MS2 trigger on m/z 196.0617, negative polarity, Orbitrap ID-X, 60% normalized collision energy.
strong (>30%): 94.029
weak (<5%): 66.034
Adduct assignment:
[M-H]-
Neutral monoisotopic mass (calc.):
197.0688
Q: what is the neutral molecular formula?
C9H11NO4
Which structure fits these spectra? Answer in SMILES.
CC(O)(Cn1ccccc1=O)C(=O)O
